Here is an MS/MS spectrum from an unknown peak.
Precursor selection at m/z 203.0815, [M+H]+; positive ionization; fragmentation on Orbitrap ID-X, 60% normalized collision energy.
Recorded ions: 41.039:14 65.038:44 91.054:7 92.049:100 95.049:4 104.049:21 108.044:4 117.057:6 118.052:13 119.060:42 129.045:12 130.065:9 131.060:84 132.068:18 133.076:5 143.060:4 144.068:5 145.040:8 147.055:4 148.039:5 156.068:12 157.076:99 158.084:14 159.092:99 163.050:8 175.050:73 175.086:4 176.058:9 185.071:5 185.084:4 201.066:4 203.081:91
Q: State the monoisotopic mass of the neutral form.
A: 202.0742
Q: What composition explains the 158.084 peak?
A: C10H10N2+
Q: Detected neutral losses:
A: C2H4 (ethylene) to 175.050, CO2 (carbon dioxide) to 159.092, CH2O2 (formic acid (or H2O + CO)) to 157.076
Q: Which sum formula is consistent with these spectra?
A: C11H10N2O2
Q: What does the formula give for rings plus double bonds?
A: 8
Q: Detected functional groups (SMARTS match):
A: carboxylic acid, benzene ring, imidazole
Q: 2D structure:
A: O=C(O)c1ccc2nc3n(c2c1)CCC3
